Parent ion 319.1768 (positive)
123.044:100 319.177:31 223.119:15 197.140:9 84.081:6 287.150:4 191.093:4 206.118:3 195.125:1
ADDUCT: [M+H]+
FORMULA: C16H22N4O3
DIAGNOSTIC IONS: 84.081 = tetrahydropyridinium (piperidine type)
SMILES: COCc1n[nH]c(C2CCCCN2C(=O)c2c(C)coc2C)n1
INSTRUMENT: Bruker timsTOF Pro 2
COLLISION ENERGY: 20 eV
CCS: 173.5
